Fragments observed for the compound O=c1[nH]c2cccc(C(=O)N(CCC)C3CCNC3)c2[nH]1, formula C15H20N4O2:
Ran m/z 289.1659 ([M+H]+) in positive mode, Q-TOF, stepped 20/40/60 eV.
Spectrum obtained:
161.036 Th, 100 C8H5N2O2+
289.166 Th, 84 C15H21N4O2+
129.139 Th, 63 C7H17N2+
105.045 Th, 51 C6H5N2+
133.040 Th, 19 C7H5N2O+
101.108 Th, 10 C5H13N2+
230.093 Th, 6 C12H12N3O2+
78.035 Th, 4 C5H4N+
202.062 Th, 4 C10H8N3O2+
70.066 Th, 3 C4H8N+
